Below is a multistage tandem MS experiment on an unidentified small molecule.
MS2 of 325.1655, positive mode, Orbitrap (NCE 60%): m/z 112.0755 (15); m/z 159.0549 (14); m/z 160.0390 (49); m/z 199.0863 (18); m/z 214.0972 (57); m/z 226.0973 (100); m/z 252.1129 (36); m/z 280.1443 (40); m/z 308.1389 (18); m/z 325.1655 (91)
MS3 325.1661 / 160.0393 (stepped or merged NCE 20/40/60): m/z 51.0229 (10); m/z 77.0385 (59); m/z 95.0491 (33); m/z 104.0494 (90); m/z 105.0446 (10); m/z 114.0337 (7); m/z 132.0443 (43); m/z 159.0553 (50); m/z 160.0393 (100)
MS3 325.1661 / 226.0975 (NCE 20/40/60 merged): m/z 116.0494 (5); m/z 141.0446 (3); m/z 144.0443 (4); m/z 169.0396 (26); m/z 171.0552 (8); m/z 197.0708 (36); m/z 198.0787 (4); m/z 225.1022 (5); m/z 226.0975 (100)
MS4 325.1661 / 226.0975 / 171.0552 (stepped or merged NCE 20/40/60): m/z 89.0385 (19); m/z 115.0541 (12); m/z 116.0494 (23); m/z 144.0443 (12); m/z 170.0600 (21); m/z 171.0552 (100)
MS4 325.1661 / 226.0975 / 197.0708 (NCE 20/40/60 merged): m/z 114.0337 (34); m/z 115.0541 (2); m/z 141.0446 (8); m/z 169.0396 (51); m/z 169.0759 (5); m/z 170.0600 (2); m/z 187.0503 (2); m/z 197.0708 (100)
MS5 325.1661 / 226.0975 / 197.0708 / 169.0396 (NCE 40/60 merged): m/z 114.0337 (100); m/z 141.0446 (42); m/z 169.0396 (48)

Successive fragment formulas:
C18H21N4O2+, minus C5H9NO gives C13H12N3O+, minus C3H5N gives C10H7N2O+
C18H21N4O2+, minus C5H9NO gives C13H12N3O+, minus CH3N gives C12H9N2O+, minus C2H4 gives C10H5N2O+
Determine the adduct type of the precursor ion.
[M+H]+
Anyone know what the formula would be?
C18H20N4O2
Give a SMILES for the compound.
CCc1nc(N2CCC(C(N)=O)CC2)c2oc3ccccc3c2n1
